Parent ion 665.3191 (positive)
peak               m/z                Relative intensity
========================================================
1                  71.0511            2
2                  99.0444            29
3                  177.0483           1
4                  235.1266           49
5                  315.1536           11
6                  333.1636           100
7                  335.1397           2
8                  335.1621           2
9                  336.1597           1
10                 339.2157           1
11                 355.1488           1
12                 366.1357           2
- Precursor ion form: [2M+H]+
- what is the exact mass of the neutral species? 332.1558
- Give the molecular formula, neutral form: C18H24N2O2S
- Elemental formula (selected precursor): C36H49N4O4S2+
- Does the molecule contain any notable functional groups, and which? amide; nitrile; thiophene
- Please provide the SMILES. O=C(Nc1sc2c(c1C#N)CCC(C(C)(C)C)C2)C1CCOC1
- Which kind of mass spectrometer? Bruker timsTOF Pro 2
- Collision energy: 40 eV
- Collision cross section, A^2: 259.3
